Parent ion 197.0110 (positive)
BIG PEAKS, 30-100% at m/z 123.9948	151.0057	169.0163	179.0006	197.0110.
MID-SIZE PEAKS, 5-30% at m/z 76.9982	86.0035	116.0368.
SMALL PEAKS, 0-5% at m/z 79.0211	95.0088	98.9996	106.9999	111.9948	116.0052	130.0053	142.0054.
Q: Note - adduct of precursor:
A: [M+H]+
Q: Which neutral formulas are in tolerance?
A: C7H5N2O3P (-0.3 ppm), C8H5ClN2O2 (-1.2 ppm), C5H8O6S (-2.2 ppm), C6HFN4O3 (+2.3 ppm), C4H3F3N4S (+3.4 ppm); 6 CHNOPSFCl formulas within 5 ppm
Q: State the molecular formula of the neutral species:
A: C8H5ClN2O2
Q: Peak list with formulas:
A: 179.0006 C8H4ClN2O+; 169.0163 C7H6ClN2O+; 151.0057 C7H4ClN2+; 116.0368 C7H4N2+
Q: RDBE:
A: 7
Q: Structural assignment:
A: OC(=O)c1ncn2cc(Cl)ccc12
Q: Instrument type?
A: Orbitrap ID-X
Q: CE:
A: NCE 45
